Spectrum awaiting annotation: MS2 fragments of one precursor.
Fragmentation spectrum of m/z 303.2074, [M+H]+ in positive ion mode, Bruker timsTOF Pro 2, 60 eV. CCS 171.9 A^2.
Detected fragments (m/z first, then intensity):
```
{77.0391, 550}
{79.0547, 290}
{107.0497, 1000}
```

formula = C18H26N2O2
smiles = CC1CN(Cc2ccccc2OC2CCCC2)CC1C(N)=O
